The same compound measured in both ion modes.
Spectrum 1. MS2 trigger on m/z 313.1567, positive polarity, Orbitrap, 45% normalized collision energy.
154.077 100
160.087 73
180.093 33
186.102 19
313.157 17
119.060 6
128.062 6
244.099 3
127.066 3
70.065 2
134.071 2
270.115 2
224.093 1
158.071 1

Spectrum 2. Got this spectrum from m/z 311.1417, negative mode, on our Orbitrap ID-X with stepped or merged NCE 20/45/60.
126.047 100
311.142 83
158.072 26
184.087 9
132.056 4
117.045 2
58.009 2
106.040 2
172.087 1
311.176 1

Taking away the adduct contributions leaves 312.1494 from 313.1567 as [M+H]+; 312.1490 from 311.1417 as [M-H]-.
Formula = C16H17FN6
Fragments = from the [M+H]+ precursor, 186.102 C11H12N3+, 180.093 C9H11FN3+, 160.087 C9H10N3+, 154.077 C7H9FN3+, 119.060 C7H7N2+
Smiles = Cc1ncnc(N2CCN(c3nc4ccccc4[nH]3)CC2)c1F
